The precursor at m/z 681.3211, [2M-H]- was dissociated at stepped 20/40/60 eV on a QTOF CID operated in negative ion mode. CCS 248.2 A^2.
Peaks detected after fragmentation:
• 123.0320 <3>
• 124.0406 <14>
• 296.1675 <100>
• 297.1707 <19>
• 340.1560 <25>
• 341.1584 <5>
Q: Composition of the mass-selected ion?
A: C40H45N2O8-
Q: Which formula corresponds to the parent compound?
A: C20H23NO4
Q: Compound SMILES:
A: CC(C)C1CCc2ccccc2C1NC(=O)c1ccoc1CC(=O)O
Q: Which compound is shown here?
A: 2-(3-{[2-(propan-2-yl)-1,2,3,4-tetrahydronaphthalen-1-yl]carbamoyl}furan-2-yl)acetic acid
